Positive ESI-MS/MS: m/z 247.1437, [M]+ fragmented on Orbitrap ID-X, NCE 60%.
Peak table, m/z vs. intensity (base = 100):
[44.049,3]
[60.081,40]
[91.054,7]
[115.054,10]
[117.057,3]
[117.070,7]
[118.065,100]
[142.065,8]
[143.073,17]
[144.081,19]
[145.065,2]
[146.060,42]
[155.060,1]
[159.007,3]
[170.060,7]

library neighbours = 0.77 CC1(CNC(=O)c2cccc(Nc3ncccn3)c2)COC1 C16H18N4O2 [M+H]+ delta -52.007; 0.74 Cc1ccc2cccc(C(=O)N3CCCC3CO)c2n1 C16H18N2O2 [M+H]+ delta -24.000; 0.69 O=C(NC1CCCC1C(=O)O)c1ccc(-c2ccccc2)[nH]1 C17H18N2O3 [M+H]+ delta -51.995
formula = C14H19N2O2+
diagnostic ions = 60.081 = protonated trimethylamine
class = Amino acids, peptides, and analogues
np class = Alkaloids > Tryptophan alkaloids
groups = carboxylic acid; quaternary ammonium; benzene ring; indole
name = Hypaphorine
smiles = C[N+](C)(C)C(Cc1c[nH]c2ccccc12)C(=O)O
main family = Fabaceae
